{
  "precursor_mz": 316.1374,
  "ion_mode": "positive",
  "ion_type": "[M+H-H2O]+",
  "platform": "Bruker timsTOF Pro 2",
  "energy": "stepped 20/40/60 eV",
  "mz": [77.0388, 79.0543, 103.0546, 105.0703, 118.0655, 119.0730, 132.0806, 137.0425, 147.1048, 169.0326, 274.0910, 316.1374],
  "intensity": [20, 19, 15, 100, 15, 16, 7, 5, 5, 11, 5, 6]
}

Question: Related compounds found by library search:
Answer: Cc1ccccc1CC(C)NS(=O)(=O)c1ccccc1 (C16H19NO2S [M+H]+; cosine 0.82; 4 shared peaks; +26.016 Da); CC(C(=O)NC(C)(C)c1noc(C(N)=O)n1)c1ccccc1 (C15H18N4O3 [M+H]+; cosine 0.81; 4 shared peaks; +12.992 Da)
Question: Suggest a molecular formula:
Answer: C18H23NO3S
Question: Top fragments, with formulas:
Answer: 105.0703 C8H9+, 79.0543 C6H7+, 77.0388 C6H5+
Question: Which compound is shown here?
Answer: N-(2-hydroxybutyl)-2,5-dimethyl-N-phenylbenzene-1-sulfonamide
Question: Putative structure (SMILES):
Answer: CCC(O)CN(c1ccccc1)S(=O)(=O)c1cc(C)ccc1C
